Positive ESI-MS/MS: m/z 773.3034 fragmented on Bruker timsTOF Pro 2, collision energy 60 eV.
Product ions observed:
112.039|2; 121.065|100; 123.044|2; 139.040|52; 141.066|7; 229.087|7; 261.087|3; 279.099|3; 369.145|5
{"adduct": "[2M+H]+", "formula": "C20H22N2O6", "smiles": "o1c(CNC(=O)C2CC(=O)N(Cc3ccc(OC)cc3)C2)cc(C(=O)O)c1C"}
